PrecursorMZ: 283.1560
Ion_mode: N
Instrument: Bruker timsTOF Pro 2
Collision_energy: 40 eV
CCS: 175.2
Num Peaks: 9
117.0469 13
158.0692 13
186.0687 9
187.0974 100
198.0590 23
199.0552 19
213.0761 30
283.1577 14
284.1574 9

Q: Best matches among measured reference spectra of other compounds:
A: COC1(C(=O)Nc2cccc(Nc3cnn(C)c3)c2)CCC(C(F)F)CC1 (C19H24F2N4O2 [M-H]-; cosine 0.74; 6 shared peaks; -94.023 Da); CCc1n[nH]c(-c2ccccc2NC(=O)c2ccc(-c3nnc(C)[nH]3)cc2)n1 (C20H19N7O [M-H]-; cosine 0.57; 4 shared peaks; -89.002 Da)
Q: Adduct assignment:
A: [M-H]-
Q: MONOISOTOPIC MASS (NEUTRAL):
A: 284.1637
Q: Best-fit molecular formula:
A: C16H20N4O
Q: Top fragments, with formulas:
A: 186.0687 C10H8N3O-, 117.0469 C7H5N2-
Q: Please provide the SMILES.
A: C1CC(CC(=O)Nc2cccc(Nc3cnn(C)c3)c2)C1
